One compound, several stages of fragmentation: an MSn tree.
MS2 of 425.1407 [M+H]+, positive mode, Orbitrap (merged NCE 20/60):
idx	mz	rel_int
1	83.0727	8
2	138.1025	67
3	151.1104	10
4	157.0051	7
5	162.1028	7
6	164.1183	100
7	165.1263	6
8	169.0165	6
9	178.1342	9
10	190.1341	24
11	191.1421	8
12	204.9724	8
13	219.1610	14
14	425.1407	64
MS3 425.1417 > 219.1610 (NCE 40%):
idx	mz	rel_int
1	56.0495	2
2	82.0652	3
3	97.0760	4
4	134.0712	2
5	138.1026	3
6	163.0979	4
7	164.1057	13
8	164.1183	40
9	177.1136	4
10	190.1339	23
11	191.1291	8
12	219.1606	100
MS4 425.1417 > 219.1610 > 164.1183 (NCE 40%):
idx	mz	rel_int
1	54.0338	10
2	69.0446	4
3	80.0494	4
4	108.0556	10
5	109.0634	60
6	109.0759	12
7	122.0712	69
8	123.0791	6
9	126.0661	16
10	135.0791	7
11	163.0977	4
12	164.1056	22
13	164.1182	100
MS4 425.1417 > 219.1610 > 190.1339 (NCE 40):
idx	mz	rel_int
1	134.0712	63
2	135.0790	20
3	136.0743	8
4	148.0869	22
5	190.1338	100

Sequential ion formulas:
C19H26ClN4O3S+ -(C7H7ClO3S)-> C12H19N4+ -(C3H5N)-> C9H14N3+
C19H26ClN4O3S+ -(C7H7ClO3S)-> C12H19N4+ -(CH3N)-> C11H16N3+
Formula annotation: C19H25ClN4O3S
What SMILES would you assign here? COc1ccc(S(=O)(=O)N2CCCC(c3nnc4n3CCCCC4)C2)cc1Cl
